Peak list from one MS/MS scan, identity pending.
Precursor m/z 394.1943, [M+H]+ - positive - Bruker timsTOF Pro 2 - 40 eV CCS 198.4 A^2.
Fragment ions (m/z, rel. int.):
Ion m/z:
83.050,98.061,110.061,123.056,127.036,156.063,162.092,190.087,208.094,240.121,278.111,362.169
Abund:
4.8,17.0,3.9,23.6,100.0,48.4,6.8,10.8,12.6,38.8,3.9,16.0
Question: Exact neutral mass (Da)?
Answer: 393.1864
Question: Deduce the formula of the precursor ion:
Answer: C20H26F2N3O3+
Question: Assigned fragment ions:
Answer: 240.121 C13H16F2NO+, 156.063 C8H8F2N+, 127.036 C7H5F2+
Question: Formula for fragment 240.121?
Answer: C13H16F2NO+
Question: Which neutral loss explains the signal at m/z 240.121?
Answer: C7H10N2O2
Question: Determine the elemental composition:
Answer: C20H25F2N3O3
Question: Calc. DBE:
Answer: 9
Question: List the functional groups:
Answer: methoxy; tertiary amine; benzene ring; piperidine; aryl fluoride
Question: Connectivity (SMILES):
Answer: COC1(c2nc(C3CCOCC3)no2)CCN(Cc2cc(F)ccc2F)CC1
